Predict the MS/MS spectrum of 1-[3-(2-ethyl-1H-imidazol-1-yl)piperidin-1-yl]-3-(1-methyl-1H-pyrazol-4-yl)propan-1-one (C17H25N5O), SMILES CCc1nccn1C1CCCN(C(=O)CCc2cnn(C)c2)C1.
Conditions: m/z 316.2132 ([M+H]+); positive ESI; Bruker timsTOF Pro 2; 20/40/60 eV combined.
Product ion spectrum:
84.081 100 C5H10N+
316.213 46 C17H26N5O+
220.145 32 C12H18N3O+
95.061 17 C5H7N2+
97.076 4 C5H9N2+
137.071 4 C7H9N2O+
